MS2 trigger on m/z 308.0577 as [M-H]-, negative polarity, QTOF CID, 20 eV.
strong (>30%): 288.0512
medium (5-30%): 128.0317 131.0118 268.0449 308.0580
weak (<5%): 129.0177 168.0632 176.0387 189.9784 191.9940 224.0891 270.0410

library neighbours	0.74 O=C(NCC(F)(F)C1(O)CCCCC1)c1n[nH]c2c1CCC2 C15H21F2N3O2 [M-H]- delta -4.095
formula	C12H14F3NO3S
fragments	288.0512 C12H12F2NO3S-; 268.0449 C12H11FNO3S-; 131.0118 C6H2F3-
groups	alcohol, sulfonamide, benzene ring, aryl fluoride
smiles	O=S(=O)(NCC1CCCC1O)c1c(F)cc(F)cc1F
